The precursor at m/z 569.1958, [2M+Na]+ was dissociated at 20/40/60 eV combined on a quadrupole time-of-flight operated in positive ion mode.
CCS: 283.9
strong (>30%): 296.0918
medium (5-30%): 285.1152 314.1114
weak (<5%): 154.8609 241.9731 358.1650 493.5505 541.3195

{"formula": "C12H19NO4S"}
